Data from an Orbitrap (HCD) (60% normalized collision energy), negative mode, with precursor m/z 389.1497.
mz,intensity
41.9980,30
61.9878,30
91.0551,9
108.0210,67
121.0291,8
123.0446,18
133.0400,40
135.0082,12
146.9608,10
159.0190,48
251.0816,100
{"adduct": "[M-H]-", "formula": "C23H22N2O4", "groups": "amide; methoxy; benzene ring", "smiles": "COc1cccc(OC)c1C(=O)Nc1cccc(NC(=O)c2ccccc2C)c1"}
